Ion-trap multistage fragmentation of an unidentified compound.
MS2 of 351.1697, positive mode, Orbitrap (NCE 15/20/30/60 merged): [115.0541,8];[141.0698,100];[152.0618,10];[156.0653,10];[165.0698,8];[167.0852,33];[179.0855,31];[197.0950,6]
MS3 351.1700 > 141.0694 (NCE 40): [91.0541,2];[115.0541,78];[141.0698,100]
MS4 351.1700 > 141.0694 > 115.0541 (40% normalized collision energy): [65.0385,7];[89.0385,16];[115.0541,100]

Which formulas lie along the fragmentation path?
C21H23N2O3+ -(C10H14N2O3)-> C11H9+ -(C2H2)-> C9H7+
{"adduct": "[M+H]+", "formula": "C21H22N2O3", "smiles": "CC(C)c1cc(C(=O)N2CC(OCc3cccc4ccccc34)C2)no1"}
